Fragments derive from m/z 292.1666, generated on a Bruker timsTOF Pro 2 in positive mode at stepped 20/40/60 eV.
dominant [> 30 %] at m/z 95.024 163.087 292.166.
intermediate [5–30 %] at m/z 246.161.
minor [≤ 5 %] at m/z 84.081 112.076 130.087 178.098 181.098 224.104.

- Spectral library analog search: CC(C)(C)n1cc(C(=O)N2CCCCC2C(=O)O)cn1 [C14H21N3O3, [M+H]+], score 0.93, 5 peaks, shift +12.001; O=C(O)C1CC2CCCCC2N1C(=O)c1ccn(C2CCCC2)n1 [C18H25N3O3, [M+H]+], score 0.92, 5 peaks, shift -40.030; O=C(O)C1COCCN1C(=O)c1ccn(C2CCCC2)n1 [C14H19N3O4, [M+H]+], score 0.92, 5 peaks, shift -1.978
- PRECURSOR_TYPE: [M+H]+
- Elemental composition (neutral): C15H21N3O3
- Neutral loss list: CH2O2 (formic acid (or H2O + CO)) to 246.161
- Detected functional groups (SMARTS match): carboxylic acid, amide, pyrrolidine, pyrazole
- Report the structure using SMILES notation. CC1(C(=O)O)CCN(C(=O)c2ccn(C3CCCC3)n2)C1
